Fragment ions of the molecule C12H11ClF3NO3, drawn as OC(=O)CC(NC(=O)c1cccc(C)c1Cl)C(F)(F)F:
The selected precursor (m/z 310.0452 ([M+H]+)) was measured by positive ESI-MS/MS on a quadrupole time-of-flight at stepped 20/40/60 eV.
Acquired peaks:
153.011;1.00,
125.016;0.35,
99.000;0.02,
89.039;0.12 = C7H5+
Ion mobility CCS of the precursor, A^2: 156.9
